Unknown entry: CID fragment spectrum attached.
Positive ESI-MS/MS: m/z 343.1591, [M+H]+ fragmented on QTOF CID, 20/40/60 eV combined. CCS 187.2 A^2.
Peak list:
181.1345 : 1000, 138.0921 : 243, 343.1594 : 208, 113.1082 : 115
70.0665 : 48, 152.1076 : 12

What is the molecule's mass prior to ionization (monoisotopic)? 342.1514. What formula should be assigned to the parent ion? C18H23N4OS+. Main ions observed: 181.1345 C10H17N2O+, 138.0921 C8H12NO+, 113.1082 C6H13N2+, 70.0665 C4H8N+. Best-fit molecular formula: C18H22N4OS. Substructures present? amide; tertiary amine; benzene ring; piperidine. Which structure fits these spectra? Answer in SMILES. O=C(NC1CCN(Cc2nnc(-c3ccccc3)s2)CC1)C1CC1.
